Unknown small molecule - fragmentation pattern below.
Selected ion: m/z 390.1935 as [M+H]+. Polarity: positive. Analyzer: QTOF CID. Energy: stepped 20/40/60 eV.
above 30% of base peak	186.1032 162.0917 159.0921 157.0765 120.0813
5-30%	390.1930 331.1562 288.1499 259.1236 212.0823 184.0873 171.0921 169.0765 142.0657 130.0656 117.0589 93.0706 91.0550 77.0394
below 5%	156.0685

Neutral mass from [M+H]+: 390.1935 - 1.0073 = 389.1862 Da.
10 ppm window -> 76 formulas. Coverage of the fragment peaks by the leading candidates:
C19H24FN5O3 -0.2 ppm, 97%
C20H28N3O3P -1.6 ppm, 97%
C22H23N5O2 +2.7 ppm, 98%
C17H24ClN9 +4.9 ppm, 95%
Assigned: C22H23N5O2; ppm error +2.7; rings + double bonds 14.
Assign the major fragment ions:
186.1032 C11H12N3+, loss of C11H12N2O2
162.0917 C10H12NO+, loss of C12H12N4O
159.0921 C10H11N2+, loss of C12H13N3O2
157.0765 C10H9N2+, loss of C12H15N3O2
120.0813 C8H10N+, loss of C14H14N4O2
Fragment-to-structure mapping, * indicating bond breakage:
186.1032 *N1Cc2cnn(-c3ccccc3)c2C1
162.0917 *Cc1ccc(CNC(C)=O)cc1
Output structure CC(=O)NCc1ccc(CNC(=O)N2Cc3cnn(-c4ccccc4)c3C2)cc1, formula C22H23N5O2.
